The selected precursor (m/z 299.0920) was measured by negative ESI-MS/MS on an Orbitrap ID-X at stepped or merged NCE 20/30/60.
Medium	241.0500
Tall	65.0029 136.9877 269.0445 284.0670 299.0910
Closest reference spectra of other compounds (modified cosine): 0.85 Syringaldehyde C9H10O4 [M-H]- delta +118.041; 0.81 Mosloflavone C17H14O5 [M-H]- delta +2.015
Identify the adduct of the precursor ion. [M-H]-
Formula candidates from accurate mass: C11H9FN10 (-1.0 ppm), C17H16O5 (-1.7 ppm), C12H16F4O4 (+2.7 ppm), C10H13FN6O4 (+3.5 ppm); 24 CHNOPSFCl formulas within 5 ppm
Which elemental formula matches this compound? C17H16O5
How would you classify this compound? Phenylpropanoids and polyketides > Linear 1,3-diarylpropanoids > Cinnamylphenols
What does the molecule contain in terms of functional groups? ketone, phenol, methoxy, benzene ring
SMILES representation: C(=O)(C=Cc1ccccc1)c1c(OC)cc(O)c(O)c1OC
